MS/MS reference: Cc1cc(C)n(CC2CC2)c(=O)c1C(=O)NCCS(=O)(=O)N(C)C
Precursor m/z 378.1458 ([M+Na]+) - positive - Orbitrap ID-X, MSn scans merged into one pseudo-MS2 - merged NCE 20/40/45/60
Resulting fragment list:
378.1460 100 C16H25N3NaO4S+
193.0972 98 C10H13N2O2+
149.0710 74 C8H9N2O+
247.1439 40 C14H19N2O2+
255.1103 22 C13H16N2NaO2+
131.0604 14 C8H7N2+
77.0385 10
104.0494 10 C7H6N+
150.0550 9 C8H8NO2+
55.0541 9 C4H7+
172.0367 7 C8H7NNaO2+
269.1255 5 C14H18N2NaO2+
